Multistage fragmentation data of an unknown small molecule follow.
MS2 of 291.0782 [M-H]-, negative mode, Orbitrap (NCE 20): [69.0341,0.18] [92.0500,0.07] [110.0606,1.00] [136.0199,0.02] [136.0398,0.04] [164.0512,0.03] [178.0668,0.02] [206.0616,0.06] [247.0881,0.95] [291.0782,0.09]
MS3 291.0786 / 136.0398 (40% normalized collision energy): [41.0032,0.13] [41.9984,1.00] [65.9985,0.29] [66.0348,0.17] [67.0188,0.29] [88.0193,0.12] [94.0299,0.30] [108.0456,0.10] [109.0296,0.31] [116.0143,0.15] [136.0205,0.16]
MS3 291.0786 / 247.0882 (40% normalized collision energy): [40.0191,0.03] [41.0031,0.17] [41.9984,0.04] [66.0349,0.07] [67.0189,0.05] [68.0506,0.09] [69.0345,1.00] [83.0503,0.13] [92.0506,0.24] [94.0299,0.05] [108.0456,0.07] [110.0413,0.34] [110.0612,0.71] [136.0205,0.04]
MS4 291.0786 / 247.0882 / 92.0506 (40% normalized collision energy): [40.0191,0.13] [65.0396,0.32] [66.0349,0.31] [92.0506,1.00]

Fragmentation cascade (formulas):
C14H12FN2O4-, minus C7H6FNO2 gives C7H6NO2-
C14H12FN2O4-, minus CO2 gives C13H12FN2O2-, minus C7H6FNO2 gives C6H6N-
Formula: C14H13FN2O4
Smiles: Cc1noc(C)c1CC(=O)Nc1ccc(F)c(C(=O)O)c1
